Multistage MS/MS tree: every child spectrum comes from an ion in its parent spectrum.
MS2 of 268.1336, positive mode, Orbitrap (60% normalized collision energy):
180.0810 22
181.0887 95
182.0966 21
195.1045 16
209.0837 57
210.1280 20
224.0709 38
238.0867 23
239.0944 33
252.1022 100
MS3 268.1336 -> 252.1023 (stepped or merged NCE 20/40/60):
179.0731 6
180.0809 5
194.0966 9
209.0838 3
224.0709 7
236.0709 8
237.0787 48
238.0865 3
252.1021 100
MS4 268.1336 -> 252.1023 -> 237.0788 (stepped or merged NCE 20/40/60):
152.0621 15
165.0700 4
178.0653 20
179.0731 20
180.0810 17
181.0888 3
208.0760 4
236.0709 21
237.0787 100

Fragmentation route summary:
C17H18NO2+ -(CH4)-> C16H14NO2+ -(CH3)-> C15H11NO2+
adduct: [M+H]+
formula: C17H17NO2
smiles: CCc1cccc2c1N(C)Cc1cc3c(cc1-2)OCO3
name: HLY78
